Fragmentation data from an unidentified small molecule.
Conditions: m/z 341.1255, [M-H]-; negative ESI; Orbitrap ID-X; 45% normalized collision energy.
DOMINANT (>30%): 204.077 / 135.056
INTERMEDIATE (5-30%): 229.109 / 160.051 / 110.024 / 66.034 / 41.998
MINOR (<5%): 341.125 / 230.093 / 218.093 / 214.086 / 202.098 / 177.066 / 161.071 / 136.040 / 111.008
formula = C17H18N4O4
groups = amide; piperazine; furan; pyrimidine
smiles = c1(C(=O)N2CCN(C(=O)c3cc(=O)[nH]c(C4CC4)n3)CC2)ccoc1
